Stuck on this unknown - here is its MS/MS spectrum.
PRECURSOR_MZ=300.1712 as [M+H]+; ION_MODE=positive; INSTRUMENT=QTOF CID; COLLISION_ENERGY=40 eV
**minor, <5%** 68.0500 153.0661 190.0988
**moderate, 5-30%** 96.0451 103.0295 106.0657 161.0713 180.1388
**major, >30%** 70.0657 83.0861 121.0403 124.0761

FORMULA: C17H21N3O2
NAME: 6-{[1-(3,3-dimethylcyclobutanecarbonyl)pyrrolidin-3-yl]oxy}pyridine-3-carbonitrile
SMILES: CC1(C)CC(C(=O)N2CCC(Oc3ccc(C#N)cn3)C2)C1
